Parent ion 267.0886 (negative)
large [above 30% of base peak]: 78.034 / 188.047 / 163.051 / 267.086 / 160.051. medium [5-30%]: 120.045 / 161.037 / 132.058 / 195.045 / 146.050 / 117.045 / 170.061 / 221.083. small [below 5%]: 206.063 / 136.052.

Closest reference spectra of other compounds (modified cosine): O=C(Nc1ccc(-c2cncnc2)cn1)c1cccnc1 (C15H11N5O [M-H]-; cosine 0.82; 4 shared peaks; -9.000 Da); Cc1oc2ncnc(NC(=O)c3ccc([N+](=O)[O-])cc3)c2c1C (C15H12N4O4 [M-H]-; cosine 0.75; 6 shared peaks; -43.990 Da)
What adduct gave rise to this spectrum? [M-H]-
Exact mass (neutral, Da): 268.0960
Molecular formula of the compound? C14H12N4O2
Number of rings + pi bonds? 11
Proposed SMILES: c1ccncc1C(=O)Nc1ncnc2oc(C)c(C)c12
Which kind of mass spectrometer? Bruker timsTOF Pro 2
Collision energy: 40 eV
Collision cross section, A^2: 161.7
